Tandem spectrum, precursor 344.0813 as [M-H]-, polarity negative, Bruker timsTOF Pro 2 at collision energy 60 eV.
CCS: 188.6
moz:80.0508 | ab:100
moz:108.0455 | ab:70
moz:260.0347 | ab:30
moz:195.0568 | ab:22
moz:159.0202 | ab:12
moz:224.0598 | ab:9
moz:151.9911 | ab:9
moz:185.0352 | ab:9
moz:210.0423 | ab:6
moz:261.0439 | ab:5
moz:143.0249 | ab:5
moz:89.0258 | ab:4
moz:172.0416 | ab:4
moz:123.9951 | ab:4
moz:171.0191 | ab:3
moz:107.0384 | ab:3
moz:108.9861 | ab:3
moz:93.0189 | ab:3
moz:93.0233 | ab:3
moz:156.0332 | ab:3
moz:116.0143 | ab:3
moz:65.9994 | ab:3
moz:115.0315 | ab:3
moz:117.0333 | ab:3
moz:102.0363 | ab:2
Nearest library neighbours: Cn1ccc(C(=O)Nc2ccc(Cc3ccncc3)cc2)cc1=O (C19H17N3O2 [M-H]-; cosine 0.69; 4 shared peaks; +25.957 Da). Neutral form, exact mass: 345.0880. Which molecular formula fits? C17H16ClN3O3. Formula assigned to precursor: C17H15ClN3O3-. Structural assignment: O=c1cc(C(=O)Nc2ccc(C(=O)NC3CC3)c(Cl)c2)ccn1C.
